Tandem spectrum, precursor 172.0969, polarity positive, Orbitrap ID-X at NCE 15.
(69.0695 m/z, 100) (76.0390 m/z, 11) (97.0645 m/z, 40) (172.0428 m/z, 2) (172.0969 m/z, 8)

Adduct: [M+H]+
Candidate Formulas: C8H13NO3 (+0.5 ppm)
Formula: C8H13NO3
Smiles: O=C(O)CNC(=O)C1CCCC1
